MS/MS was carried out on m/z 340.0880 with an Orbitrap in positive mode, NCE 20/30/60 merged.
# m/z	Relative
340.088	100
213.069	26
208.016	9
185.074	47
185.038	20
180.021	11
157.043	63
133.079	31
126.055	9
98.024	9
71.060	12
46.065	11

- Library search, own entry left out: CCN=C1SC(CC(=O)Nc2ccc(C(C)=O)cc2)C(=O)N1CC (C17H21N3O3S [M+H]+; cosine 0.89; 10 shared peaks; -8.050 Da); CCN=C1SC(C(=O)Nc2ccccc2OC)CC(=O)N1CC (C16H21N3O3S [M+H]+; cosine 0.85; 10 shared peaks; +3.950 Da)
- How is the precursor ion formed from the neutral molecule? [M+H]+
- Neutral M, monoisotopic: 339.0808
- Candidate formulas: C21H10FN3O (-0.2 ppm), C15H18ClN3O2S (-0.3 ppm), C12H22Cl2F3NS (+1.5 ppm), C10H19Cl2N7S (+2.2 ppm), C11H16F3N5S2 (+2.4 ppm); 47 CHNOPSFCl formulas within 5 ppm
- State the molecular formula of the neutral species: C15H18ClN3O2S
- Proposed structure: CCN=C1SC(C(=O)Nc2ccc(Cl)cc2)CC(=O)N1CC
